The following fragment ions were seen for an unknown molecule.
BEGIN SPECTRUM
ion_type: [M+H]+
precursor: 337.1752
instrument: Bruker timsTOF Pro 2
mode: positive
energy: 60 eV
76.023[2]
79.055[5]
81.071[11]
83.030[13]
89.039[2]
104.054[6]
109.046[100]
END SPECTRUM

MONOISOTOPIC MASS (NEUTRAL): 336.1672. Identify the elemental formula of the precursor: C18H26FN2OS+. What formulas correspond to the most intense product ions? 109.046 C7H6F+; 104.054 C4H10NS+; 81.071 C6H9+. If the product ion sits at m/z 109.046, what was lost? C11H20N2OS. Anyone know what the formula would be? C18H25FN2OS. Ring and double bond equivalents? 7. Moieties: amide; secondary amine; thioether; benzene ring; aryl fluoride. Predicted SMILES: c1cc(CNC2CCC(C(=O)N3CCSCC3)CC2)ccc1F. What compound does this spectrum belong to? N-[(4-fluorophenyl)methyl]-4-(thiomorpholine-4-carbonyl)cyclohexan-1-amine.
